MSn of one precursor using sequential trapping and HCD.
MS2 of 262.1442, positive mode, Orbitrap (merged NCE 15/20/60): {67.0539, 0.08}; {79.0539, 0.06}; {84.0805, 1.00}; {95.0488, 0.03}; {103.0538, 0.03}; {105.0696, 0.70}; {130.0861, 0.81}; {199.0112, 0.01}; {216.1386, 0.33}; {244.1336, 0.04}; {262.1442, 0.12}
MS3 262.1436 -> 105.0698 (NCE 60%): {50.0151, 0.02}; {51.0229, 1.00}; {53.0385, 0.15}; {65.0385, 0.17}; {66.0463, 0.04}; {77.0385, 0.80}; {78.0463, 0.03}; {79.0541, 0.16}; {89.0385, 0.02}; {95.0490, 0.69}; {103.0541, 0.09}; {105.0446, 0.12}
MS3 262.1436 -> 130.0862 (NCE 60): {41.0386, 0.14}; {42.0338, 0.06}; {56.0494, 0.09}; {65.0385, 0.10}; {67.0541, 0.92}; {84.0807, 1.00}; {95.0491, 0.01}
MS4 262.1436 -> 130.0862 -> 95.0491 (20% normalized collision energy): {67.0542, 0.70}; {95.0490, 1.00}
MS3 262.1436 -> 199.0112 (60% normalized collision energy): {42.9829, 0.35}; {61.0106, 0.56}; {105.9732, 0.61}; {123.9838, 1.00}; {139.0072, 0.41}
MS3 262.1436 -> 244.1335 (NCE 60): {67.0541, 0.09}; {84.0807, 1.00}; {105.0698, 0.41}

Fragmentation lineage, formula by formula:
C15H20NO3+ -(C7H11NO3)-> C8H9+
C15H20NO3+ -(C9H8O)-> C6H12NO2+ -(H5NO)-> C6H7O+
C15H20NO3+ -(H2O)-> C15H18NO2+
{"adduct": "[M+H]+", "formula": "C15H19NO3", "smiles": "Cc1cccc(CC(=O)NC2(C(=O)O)CCCC2)c1"}
